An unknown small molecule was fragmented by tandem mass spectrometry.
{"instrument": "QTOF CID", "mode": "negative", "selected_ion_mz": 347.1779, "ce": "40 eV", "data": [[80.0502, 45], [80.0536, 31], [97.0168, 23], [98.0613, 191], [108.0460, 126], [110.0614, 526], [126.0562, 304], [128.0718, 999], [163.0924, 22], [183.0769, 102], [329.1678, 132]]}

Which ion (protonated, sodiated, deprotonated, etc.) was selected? [M-H]-. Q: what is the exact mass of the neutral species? 348.1849. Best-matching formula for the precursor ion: C19H24FN2O3-. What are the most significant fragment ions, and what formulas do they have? 329.1678 C19H22FN2O2-, 128.0718 C6H10NO2-, 126.0562 C6H8NO2-, 110.0614 C6H8NO-, 98.0613 C5H8NO-. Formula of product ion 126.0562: C6H8NO2-. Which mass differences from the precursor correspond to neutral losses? H2O (water) to 329.1678. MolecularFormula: C19H25FN2O3. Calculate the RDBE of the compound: 8. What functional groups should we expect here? amide; benzene ring; aryl fluoride. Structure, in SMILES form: NC(=O)C1(CNC(=O)C2(c3ccc(F)cc3)CCCC2)CCOCC1. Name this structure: 4-({[1-(4-fluorophenyl)cyclopentyl]formamido}methyl)oxane-4-carboxamide.
